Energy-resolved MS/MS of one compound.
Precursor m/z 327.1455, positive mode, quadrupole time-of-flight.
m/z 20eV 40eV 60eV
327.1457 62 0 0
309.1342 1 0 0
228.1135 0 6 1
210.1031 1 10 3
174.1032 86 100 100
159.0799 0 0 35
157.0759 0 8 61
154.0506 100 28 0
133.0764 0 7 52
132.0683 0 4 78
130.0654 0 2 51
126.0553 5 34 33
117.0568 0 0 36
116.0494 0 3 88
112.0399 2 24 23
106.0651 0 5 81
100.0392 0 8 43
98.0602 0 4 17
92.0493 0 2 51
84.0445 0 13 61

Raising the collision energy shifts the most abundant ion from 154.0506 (C7H8NO3+) to 174.1032 (C10H12N3+).
Adduct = [M+H]+
Fragments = 210.1031 C13H12N3+, 174.1032 C10H12N3+, 157.0759 C10H9N2+, 154.0506 C7H8NO3+, 133.0764 C8H9N2+, 132.0683 C8H8N2+, 130.0654 C9H8N+, 126.0553 C6H8NO2+
Formula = C17H18N4O3
Smiles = Cc1ccnn1-c1cccc(NC(=O)CCN2C(=O)CCC2=O)c1
Name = 3-(2,5-dioxopyrrolidin-1-yl)-N-[3-(5-methyl-1H-pyrazol-1-yl)phenyl]propanamide
